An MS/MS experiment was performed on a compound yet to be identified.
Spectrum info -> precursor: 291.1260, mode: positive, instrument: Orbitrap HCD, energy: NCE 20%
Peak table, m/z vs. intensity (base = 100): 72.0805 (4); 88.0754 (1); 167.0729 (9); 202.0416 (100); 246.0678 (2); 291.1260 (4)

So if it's [M+H]+, the molecule itself is 291.1260 - 1.0073 = 290.1187 Da.
A 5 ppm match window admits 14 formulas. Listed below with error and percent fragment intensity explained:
C16H19ClN2O +0.5 ppm, 100%
C15H19N2O2P +1.1 ppm, 100%
C14H15FN4O2 +2.8 ppm, 100%
Fragment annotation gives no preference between C16H19ClN2O and C15H19N2O2P; C16H19ClN2O is the formula (+0.5 ppm, RDBE 8).
Given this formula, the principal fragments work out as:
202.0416 C12H9ClN+, loss of C4H11NO
167.0729 C12H9N+, loss of C4H11ClNO
72.0805 C4H10N+, loss of C12H10ClNO
The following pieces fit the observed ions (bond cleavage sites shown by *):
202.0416 *C(c1ccc(Cl)cc1)c1ccccn1
167.0729 *c1ccc(C(*)c2ccccn2)cc1
72.0805 *CCN(C)C
Our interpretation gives carbinoxamine (C16H19ClN2O): CN(C)CCOC(c1ccc(Cl)cc1)c1ccccn1
Configuration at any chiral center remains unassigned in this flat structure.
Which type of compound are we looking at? Benzenoids > Benzene and substituted derivatives > Benzylethers
